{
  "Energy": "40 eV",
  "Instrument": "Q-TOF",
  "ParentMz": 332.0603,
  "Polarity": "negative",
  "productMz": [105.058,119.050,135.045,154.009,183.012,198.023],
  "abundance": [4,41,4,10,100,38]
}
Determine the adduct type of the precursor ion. [M-H]-
Formula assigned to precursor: C16H14NO5S-
Can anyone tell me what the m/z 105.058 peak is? C7H7N-
What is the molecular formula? C16H15NO5S
Unsaturation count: 10
functional_groups: carboxylic acid, aniline nitrogen, sulfonamide, benzene ring
Structural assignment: Cc1c(NS(=O)(=O)c2ccc3c(c2)COC3)cccc1C(=O)O
